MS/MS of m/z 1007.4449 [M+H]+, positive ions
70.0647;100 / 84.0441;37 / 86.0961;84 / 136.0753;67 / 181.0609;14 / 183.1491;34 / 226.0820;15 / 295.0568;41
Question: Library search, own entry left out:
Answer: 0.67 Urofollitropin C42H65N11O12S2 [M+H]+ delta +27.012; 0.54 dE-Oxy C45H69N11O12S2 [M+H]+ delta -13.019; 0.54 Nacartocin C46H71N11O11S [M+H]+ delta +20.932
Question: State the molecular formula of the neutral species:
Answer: C43H66N12O12S2
Question: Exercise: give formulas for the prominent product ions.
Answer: 136.0753 C8H10NO+, 86.0961 C5H12N+, 70.0647 C4H8N+
Question: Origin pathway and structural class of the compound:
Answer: Amino acids and Peptides / Oligopeptides
Question: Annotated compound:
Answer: oxystin
Question: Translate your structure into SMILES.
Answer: CCC(C)C1NC(=O)C(Cc2ccc(O)cc2)NC(=O)C(N)CSSCC(C(=O)N2CCCC2C(=O)NC(CC(C)C)C(=O)NCC(N)=O)NC(=O)C(CC(N)=O)NC(=O)C(CCC(N)=O)NC1=O
Question: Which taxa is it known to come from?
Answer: Oxystelma esculentum
Question: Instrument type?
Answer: Orbitrap ID-X
Question: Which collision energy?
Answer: 60% (normalized)
